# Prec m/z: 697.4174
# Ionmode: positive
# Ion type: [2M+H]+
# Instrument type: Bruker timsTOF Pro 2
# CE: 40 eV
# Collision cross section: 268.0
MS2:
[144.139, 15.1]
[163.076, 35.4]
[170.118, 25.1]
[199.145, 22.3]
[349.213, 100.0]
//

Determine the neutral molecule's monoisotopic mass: 348.2049. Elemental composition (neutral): C19H28N2O4. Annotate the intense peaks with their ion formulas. 349.213 C19H29N2O4+, 170.118 C9H16NO2+, 163.076 C10H11O2+. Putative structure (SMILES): CC(C)COC1CCN(C(=O)NCc2ccc3c(c2)OCCCO3)C1.
